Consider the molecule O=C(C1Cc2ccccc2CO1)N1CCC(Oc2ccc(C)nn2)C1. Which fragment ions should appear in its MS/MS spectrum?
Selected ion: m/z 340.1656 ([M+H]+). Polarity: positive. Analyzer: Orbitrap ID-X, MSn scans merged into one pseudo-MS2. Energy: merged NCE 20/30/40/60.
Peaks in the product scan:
peaks <- data.frame(mz = c(51.023, 68.049, 70.065, 77.038, 79.054, 95.049, 103.054, 105.070, 111.055, 133.065, 135.092, 163.087, 180.113, 202.123, 230.118, 340.165),
  intensity = c(50, 20, 999, 44, 40, 34, 21, 672, 123, 205, 42, 169, 59, 22, 285, 132),
  assignment = c("C4H3+", "C4H6N+", "C4H8N+", "C6H5+", "C6H7+", "C6H7O+", "C8H7+", "C8H9+", "C5H7N2O+", "C9H9O+", "C8H11N2+", "C9H11N2O+", "C9H14N3O+", "C13H16NO+", "C14H16NO2+", "C19H22N3O3+"))
